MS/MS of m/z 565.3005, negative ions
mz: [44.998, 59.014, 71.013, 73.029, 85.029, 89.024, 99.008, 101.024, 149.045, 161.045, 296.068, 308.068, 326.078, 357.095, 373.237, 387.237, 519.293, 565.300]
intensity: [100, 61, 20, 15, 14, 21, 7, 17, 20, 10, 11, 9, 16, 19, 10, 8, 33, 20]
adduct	[M+HCOO]-
neutral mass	520.3036
candidate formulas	C22H47ClF2N4O3S (-0.5 ppm), C23H45N4O7P (-0.6 ppm), C31H41FN4S (-2.5 ppm), C29H44O8 (-2.5 ppm), C21H46ClFN4O7 (-3.1 ppm); 90 CHNOPSFCl formulas within 5 ppm
formula	C29H44O8
diagnostic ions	59.014 = acetate or sugar cross-ring ion
class	Lipids and lipid-like molecules > Steroids and steroid derivatives > Steroid lactones
np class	Terpenoids; Steroids
smiles	CC1OC(OC2CCC3(C)C(CCC4C3CCC3(C)C(C5=CC(=O)OC5)CCC43O)C2)C(O)C(O)C1O
name	Evomonoside
reported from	Erysimum marshallii, Thevetia peruviana and 1 more
instrument	Orbitrap ID-X
collision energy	stepped or merged NCE 20/30/60
